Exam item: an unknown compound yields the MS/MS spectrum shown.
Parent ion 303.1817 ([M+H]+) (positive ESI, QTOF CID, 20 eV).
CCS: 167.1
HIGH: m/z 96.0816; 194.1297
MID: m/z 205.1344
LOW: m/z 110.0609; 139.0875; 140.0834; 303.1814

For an [M+H]+ ion, the uncharged species has mass 303.1817 - 1.0073 = 302.1744 Da.
Formula: C16H22N4O2, +0.5 ppm, RDBE 8 (one of 17 candidates at 10 ppm).
Given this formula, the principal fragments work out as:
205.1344 C12H17N2O+, loss of C4H6N2O
194.1297 C10H16N3O+, loss of C6H7NO
139.0875 C7H11N2O+, loss of C9H12N2O
96.0816 C6H10N+, loss of C10H13N3O2
The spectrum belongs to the C16H22N4O2 compound CCc1nnc(CN2CCC(Oc3cccc(C)n3)CC2)o1.
